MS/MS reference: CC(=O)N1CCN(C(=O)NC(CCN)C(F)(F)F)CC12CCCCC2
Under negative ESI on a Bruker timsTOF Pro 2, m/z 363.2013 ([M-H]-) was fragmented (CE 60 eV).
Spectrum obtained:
MZ  Relative
68.996  28
92.033  18
97.041  2
101.073  12
106.068  2
110.061  3
113.072  4
121.063  4
138.092  100
147.038  17
193.134  17
195.152  14
